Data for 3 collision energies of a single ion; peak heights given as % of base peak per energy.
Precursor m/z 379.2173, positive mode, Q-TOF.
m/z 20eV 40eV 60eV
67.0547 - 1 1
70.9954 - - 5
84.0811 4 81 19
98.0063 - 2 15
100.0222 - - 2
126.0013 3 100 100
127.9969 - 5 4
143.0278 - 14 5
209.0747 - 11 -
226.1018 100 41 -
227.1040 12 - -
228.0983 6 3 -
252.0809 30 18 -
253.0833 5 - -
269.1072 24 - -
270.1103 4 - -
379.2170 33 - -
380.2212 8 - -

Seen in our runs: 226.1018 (C10H16N3OS+) tops the low-energy scan, 126.0013 (C5H4NOS+) tops the high-energy scan.
- Precursor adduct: [M+H]+
- Main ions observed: 226.1018 C10H16N3OS+, 209.0747 C10H13N2OS+, 143.0278 C5H7N2OS+, 126.0013 C5H4NOS+, 98.0063 C4H4NS+, 84.0811 C5H10N+
- Elemental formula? C19H30N4O2S
- Connectivity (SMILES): Cc1ncsc1C(=O)NC1CCN(C(=O)NC2CCCCCCC2)CC1
- What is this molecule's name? N-cyclooctyl-4-(4-methyl-1,3-thiazole-5-amido)piperidine-1-carboxamide
